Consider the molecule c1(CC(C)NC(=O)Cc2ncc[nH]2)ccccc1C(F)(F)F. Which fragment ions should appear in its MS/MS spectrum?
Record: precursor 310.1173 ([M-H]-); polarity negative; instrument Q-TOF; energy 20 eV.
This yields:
big peaks, over 30% | 124.052
mid-size peaks, 5 to 30% | 159.043; 310.117; 150.068
